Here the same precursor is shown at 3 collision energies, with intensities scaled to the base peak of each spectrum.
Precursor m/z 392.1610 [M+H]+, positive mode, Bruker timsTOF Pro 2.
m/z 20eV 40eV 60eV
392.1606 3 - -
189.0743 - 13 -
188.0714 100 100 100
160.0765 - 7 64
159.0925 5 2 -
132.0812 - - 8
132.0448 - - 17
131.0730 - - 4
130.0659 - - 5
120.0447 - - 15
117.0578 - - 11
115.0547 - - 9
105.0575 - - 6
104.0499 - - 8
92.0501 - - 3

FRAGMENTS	188.0714 C11H10NO2+, 160.0765 C10H10NO+, 132.0448 C8H6NO+, 120.0447 C7H6NO+, 117.0578 C8H7N+
FORMULA	C22H21N3O4
NAME	(2S)-3-(1H-indol-3-yl)-2-{[4-(2-oxopyrrolidin-1-yl)phenyl]formamido}propanoic acid
SMILES	O=C(NC(Cc1c[nH]c2ccccc12)C(=O)O)c1ccc(N2CCCC2=O)cc1
